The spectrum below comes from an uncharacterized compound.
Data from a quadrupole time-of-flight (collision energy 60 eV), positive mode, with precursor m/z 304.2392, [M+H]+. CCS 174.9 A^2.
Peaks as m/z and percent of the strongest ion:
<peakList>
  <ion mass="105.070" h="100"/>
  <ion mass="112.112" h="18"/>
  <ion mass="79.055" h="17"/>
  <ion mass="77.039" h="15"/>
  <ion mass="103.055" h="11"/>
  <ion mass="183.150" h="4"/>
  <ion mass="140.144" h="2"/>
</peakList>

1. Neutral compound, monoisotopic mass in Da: 303.2311
2. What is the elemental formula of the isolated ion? C18H30N3O+
3. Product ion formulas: 112.112 C7H14N+; 105.070 C8H9+; 103.055 C8H7+; 79.055 C6H7+; 77.039 C6H5+
4. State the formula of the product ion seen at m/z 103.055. C8H7+
5. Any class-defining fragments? 77.039 = phenyl
6. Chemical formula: C18H29N3O
7. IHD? 6
8. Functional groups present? tertiary amine, urea, benzene ring, piperidine
9. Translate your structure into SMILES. Cc1cccc(CNC(=O)NCCCN2CCCC(C)C2)c1
